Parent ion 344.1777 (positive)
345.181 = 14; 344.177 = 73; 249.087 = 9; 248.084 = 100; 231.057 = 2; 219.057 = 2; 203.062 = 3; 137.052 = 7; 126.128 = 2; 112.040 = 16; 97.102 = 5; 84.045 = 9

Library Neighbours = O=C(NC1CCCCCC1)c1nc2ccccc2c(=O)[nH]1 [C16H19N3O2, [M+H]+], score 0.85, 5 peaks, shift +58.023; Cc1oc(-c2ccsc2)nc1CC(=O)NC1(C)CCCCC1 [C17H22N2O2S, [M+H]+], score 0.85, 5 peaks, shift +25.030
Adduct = [M+H]+
Candidate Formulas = C20H26NO2P (+0.9 ppm), C19H22FN3O2 (+2.4 ppm), C11H27ClFN7S (-4.9 ppm); 44 CHNOPSFCl formulas within 10 ppm
Formula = C19H22FN3O2
Precursor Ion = C19H23FN3O2+
Rdbe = 10
Groups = lactam, benzene ring, aryl fluoride
Smiles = O=C1CC(c2nc(-c3ccc(F)cc3)no2)CN1C1CCCCCC1
Instrument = Bruker timsTOF Pro 2
Collision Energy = 20 eV
Ccs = 187.7
